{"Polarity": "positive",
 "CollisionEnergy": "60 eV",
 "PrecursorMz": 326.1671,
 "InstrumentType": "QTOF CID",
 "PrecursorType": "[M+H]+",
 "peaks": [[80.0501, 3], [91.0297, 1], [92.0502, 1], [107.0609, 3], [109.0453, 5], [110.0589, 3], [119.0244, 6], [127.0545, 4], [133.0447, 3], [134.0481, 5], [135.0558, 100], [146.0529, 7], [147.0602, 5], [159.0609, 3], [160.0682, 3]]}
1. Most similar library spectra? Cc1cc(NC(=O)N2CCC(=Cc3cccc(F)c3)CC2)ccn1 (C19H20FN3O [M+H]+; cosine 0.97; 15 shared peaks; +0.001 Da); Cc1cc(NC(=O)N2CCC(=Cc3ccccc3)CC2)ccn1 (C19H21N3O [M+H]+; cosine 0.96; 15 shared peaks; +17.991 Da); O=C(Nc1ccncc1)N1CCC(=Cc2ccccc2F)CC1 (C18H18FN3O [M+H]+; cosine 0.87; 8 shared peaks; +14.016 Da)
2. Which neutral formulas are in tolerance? C10H23N5O7 (+0.2 ppm), C19H20FN3O (+2.4 ppm), C17H25FNO2P (-2.7 ppm), C14H20F5N3 (+6.4 ppm), C14H23N5O2S (+7.9 ppm); 30 CHNOPSFCl formulas within 10 ppm
3. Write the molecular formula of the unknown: C19H20FN3O
4. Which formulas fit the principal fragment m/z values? 146.0529 C10H7F+, 135.0558 C7H7N2O+, 119.0244 C6H3N2O+
5. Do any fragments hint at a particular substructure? 109.0453 = fluorobenzyl
6. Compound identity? 4-[(2-fluorophenyl)methylidene]-N-(2-methylpyridin-4-yl)piperidine-1-carboxamide
7. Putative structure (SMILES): Cc1cc(NC(=O)N2CCC(=Cc3ccccc3F)CC2)ccn1
